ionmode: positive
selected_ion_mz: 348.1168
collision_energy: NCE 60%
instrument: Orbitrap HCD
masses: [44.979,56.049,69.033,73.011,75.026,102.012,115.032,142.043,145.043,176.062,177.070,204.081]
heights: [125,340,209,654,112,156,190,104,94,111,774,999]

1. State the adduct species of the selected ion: [M+H]+
2. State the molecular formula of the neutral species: C20H17N3OS
3. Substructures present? thioether, benzene ring
4. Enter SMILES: CCC1SC(NN=Cc2c3ccccc3cc3ccccc23)=NC1=O
